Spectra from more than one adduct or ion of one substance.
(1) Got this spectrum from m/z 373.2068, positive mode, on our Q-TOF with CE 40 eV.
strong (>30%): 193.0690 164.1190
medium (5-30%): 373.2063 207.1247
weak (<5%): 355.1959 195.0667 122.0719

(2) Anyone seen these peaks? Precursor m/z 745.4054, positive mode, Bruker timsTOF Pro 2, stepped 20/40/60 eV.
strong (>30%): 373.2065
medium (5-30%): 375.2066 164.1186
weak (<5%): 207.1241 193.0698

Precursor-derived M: 372.1995 from 373.2068 as [M+H]+, 372.1991 from 745.4054 as [2M+H]+.
formula	C20H28N4OS
fragments	from the [M+H]+ precursor, 207.1247 C10H15N4O+; 193.0690 C11H13OS+; 164.1190 C9H14N3+; 122.0719 C6H8N3+
smiles	O=C(NCCc1nnc2n1CCCCC2)c1cc2c(s1)CCCCCC2
